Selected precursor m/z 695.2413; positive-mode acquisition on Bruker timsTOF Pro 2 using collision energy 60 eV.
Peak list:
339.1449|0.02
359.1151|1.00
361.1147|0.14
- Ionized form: [2M+Na]+
- So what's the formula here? C15H20N4O3S
- For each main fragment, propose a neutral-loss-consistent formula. 359.1151 C15H20N4NaO3S+
